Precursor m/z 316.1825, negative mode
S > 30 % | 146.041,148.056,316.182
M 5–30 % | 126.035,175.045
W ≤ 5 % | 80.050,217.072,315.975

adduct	[M-H]-
formula	C18H24FN3O
groups	amide; tertiary amine; benzene ring; indole; piperidine; aryl fluoride
smiles	CC(C)N1CCC(NC(=O)Cc2c[nH]c3cc(F)ccc23)CC1
instrument	Bruker timsTOF Pro 2
collision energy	40 eV
ccs	186.4
